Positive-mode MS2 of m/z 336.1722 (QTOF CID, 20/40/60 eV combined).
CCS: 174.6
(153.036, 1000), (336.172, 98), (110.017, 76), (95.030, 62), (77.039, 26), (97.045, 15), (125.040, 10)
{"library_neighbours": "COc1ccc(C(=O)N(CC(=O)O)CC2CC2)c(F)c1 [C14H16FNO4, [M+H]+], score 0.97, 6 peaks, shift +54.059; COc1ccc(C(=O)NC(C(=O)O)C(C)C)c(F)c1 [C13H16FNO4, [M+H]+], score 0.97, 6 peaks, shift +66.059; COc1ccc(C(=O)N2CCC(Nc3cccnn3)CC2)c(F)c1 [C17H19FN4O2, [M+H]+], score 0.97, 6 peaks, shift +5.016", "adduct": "[M+H]+", "formula": "C17H22FN3O3", "fragments": "153.036 C8H6FO2+, 95.030 C6H4F+", "diagnostic_ions": "77.039 = phenyl", "smiles": "COc1ccc(C(=O)N2CCC3C(C2)NC(=O)N3C(C)C)c(F)c1"}
